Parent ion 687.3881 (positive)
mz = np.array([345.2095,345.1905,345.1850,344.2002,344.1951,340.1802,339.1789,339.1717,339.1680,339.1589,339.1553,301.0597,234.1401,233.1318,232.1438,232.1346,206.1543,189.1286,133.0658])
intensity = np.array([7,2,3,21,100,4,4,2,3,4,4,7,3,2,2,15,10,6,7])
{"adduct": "[2M+H]+", "formula": "C19H25N3O3", "name": "4-[2-(4-hydroxyphenyl)ethyl]-N-[(3-methyl-1,2-oxazol-5-yl)methyl]piperidine-1-carboxamide", "smiles": "Cc1cc(CNC(=O)N2CCC(CCc3ccc(O)cc3)CC2)on1", "instrument": "Bruker timsTOF Pro 2", "collision_energy": "40 eV", "ccs": "265.2"}
